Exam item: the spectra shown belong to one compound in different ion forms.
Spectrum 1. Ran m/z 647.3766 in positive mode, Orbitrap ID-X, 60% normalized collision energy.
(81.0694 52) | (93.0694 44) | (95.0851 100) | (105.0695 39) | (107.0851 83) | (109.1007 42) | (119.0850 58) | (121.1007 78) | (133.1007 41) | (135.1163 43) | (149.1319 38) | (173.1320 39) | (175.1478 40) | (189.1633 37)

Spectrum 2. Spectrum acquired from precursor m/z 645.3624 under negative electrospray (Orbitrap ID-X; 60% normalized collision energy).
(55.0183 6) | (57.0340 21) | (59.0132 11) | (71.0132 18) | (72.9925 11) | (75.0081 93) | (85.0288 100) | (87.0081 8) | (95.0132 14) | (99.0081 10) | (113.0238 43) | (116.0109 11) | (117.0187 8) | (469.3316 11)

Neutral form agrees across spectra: 646.3693 from 647.3766 as [M+H]+; 646.3697 from 645.3624 as [M-H]-.
1. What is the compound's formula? C36H54O10
2. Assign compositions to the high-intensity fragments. from the [M-H]- precursor, 113.0238 C5H5O3-; 85.0288 C4H5O2-; 75.0081 C2H3O3-; 71.0132 C3H3O2-; 57.0340 C3H5O-
3. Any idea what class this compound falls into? Lipids and lipid-like molecules > Prenol lipids
4. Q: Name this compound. Monoglucuronylglycyrrhetinic acid
5. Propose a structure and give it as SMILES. C(=O)(O)C1(C)CCC2(C)CCC3(C)C(=CC(=O)C4C5(C)CCC(OC6OC(C(=O)O)C(O)C(O)C6O)C(C)(C)C5CCC43C)C2C1
